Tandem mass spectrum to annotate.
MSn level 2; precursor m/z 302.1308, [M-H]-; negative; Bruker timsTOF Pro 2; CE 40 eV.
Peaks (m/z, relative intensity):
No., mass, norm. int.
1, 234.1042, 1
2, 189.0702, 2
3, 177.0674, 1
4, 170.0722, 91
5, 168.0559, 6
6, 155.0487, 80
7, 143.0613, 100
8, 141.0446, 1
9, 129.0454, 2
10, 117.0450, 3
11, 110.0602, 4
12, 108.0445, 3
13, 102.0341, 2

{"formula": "C16H18FN3O2", "name": "N-[1-(2-fluorophenyl)-3-methyl-1H-pyrazol-5-yl]oxane-4-carboxamide", "smiles": "Cc1cc(NC(=O)C2CCOCC2)n(-c2ccccc2F)n1"}
